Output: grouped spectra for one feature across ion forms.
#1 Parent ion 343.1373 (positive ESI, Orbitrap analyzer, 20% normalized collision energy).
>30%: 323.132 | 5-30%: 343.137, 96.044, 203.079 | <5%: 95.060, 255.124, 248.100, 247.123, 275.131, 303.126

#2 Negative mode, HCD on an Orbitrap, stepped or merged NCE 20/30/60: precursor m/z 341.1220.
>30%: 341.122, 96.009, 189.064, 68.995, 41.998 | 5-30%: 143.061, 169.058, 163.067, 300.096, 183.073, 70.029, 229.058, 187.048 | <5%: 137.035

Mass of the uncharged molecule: 342.1300 from 343.1373 as [M+H]+, 342.1293 from 341.1220 as [M-H]-.
1. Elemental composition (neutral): C15H17F3N4O2
2. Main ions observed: from the [M+H]+ precursor, 323.132 C15H17F2N4O2+, 203.079 C9H10F3N2+, 96.044 C5H6NO+
3. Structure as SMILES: Cc1cc(CNC(=O)Cn2nc(C(F)(F)F)c3c2CCCC3)on1
